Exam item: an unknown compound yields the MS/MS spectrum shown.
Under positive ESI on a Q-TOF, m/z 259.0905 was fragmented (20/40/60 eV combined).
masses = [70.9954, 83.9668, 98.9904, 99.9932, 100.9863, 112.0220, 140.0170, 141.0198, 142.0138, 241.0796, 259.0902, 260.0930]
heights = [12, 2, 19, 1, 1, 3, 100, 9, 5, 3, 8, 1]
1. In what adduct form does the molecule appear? [M+H-H2O]+
2. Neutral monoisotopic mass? 276.0932
3. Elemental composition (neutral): C14H16N2O2S
4. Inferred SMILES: CC(Oc1cccc(C#N)c1)C(=O)N1CCSCC1
5. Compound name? 3-{[1-oxo-1-(thiomorpholin-4-yl)propan-2-yl]oxy}benzonitrile
